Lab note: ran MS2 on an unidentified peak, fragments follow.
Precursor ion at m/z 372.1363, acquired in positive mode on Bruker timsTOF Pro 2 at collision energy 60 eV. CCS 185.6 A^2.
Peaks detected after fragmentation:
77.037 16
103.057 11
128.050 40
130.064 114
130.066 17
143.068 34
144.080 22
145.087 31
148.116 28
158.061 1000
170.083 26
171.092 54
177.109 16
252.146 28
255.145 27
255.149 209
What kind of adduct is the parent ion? [M+Na]+
Predicted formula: C17H23N3O3S
What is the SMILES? Cn1cc(C(=O)N2CCCCC2CNS(C)(=O)=O)c2ccccc21
